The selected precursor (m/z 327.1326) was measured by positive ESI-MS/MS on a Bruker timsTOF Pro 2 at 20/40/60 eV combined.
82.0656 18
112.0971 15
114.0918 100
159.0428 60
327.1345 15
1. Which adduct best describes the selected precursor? [M+H-CH3OH]+
2. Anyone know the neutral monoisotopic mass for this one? 358.1504
3. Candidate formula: C17H21F3N2O3
4. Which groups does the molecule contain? amide, methoxy, benzene ring, pyrrolidine, trifluoromethyl
5. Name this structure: 2-(methoxymethyl)-N-methyl-1-{2-[2-(trifluoromethyl)phenyl]acetyl}pyrrolidine-2-carboxamide
6. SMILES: c1cccc(C(F)(F)F)c1CC(=O)N1CCCC1(COC)C(=O)NC
